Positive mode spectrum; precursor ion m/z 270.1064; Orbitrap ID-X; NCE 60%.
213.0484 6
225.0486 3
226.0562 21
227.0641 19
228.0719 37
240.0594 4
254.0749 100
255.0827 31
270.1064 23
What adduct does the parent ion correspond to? [M]+
Assigned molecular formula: C15H16N3S+
Which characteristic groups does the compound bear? aniline nitrogen; benzene ring
Best-matching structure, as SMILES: CNc1ccc2nc3ccc(=[N+](C)C)cc-3sc2c1
